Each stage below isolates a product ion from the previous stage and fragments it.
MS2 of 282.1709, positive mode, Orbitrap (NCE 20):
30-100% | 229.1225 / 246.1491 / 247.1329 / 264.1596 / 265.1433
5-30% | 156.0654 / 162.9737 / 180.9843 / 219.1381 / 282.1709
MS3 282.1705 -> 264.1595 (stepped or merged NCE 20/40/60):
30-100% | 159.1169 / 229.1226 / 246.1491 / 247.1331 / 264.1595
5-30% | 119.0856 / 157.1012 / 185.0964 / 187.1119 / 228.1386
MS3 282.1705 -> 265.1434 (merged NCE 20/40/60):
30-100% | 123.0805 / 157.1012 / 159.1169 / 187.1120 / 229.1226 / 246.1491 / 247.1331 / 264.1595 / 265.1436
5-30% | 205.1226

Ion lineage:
C15H24NO4+ -(H2O)-> C15H22NO3+
C15H24NO4+ -(H3N)-> C15H21O4+
Question: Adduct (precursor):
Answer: [M+H]+
Question: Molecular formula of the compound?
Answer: C15H23NO4
Question: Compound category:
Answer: Lipids and lipid-like molecules > Fatty Acyls > Fatty acids and conjugates
Question: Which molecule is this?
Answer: Secocycloheximide A
Question: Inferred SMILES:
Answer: C1(=O)C(=CCC(CC(N)=O)CC(=O)O)CC(C)CC1C
